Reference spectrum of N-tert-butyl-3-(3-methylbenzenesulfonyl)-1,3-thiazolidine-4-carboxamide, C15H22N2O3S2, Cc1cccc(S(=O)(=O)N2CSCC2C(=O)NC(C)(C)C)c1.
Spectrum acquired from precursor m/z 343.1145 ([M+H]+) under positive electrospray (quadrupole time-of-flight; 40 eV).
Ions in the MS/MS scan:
low [below 5%]: m/z 157.033 [C7H9O2S+] 88.022 [C3H6NS+] 87.015 [C3H5NS+]
mid [5-30%]: m/z 242.031 [C10H12NO2S2+] 131.028 [C4H7N2OS+] 86.007 [C3H4NS+]
high [above 30% of base peak]: m/z 155.017 [C7H7O2S+] 91.055 [C7H7+]
Ion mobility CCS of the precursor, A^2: 177.3
